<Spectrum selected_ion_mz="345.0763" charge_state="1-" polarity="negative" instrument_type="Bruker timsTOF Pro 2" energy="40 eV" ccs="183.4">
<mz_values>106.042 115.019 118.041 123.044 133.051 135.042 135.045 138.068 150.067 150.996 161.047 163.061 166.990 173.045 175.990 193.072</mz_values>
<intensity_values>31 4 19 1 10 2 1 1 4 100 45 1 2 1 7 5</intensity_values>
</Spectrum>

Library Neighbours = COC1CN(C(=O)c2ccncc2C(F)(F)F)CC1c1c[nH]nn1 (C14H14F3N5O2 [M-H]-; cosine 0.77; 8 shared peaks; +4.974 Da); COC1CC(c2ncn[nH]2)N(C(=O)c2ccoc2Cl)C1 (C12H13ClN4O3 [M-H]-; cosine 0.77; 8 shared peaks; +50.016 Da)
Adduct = [M-H]-
Candidate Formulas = C16H15ClN4O3 (+0.9 ppm), C11H20FO9P (+2.0 ppm), C12H21Cl2FN2O4 (-7.7 ppm); 107 CHNOPSFCl formulas within 10 ppm
Formula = C16H15ClN4O3
Fragments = 161.047 C7H5N4O-; 150.996 C8H4ClO-; 133.051 C6H5N4-; 118.041 C6H4N3-; 106.042 C5H4N3-
Smiles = COC1CC(c2ncn[nH]2)N(C(=O)c2cc3cc(Cl)ccc3o2)C1
